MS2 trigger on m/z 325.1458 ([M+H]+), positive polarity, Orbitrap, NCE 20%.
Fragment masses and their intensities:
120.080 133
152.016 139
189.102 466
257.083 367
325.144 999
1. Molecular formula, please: C18H17FN4O
2. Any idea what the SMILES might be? Fc1cccc(-c2noc(-c3cccnc3NC3CCCC3)n2)c1
